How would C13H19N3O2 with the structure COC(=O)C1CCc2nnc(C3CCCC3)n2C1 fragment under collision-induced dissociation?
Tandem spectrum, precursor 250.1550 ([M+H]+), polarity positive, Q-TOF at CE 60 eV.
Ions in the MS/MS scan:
peakList <- data.frame(Mz = c(69.070, 78.034, 80.049, 81.045, 95.061, 96.081, 108.056, 110.072, 120.056, 122.072, 134.072, 136.087, 148.087, 150.103, 151.111, 160.087, 162.102, 164.118, 176.119, 190.134),
  intensity = c(50, 100, 20, 23, 70, 46, 25, 21, 19, 66, 45, 29, 43, 31, 85, 30, 43, 23, 22, 83))
